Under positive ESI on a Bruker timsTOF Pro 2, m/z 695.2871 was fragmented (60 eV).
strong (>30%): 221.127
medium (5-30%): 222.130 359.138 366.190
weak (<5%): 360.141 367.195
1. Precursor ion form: [2M+Na]+
2. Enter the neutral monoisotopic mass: 336.1485
3. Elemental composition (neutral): C17H21FN2O4
4. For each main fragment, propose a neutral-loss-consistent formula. 359.138 C17H21FN2NaO4+, 221.127 C10H18N2NaO2+
5. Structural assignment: O=C(C1CCCCN1C(=O)c1c(O)cccc1F)N1CCOCC1
6. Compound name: 3-fluoro-2-[2-(morpholine-4-carbonyl)piperidine-1-carbonyl]phenol
